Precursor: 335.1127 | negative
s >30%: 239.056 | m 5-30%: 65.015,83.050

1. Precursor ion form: [M-H]-
2. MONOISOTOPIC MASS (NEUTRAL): 336.1198
3. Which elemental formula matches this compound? C16H15F3N4O
4. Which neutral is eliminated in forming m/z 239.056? C6H8O
5. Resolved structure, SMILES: OC12CCN(c3cc(C(F)(F)F)nc(-c4ccncc4)n3)CC1C2
6. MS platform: Bruker timsTOF Pro 2
7. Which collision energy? 40 eV
8. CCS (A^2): 176.4
